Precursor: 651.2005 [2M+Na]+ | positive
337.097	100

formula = C17H15FN2O3
rdbe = 11
instrument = Bruker timsTOF Pro 2
collision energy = 40 eV
ccs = 235.4
